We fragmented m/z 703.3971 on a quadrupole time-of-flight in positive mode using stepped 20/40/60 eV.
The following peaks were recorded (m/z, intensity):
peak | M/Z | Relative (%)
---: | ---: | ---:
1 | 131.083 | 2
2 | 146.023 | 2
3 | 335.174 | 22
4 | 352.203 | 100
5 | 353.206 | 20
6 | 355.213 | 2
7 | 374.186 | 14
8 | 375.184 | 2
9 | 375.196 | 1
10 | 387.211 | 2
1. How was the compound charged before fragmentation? [2M+H]+
2. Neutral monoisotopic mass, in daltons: 351.1947
3. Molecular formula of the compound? C21H25N3O2
4. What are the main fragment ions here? 352.203 C21H26N3O2+; 335.174 C21H23N2O2+
5. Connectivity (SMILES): NC(=O)Nc1cccc(C(=O)N2CCC(CCc3ccccc3)CC2)c1
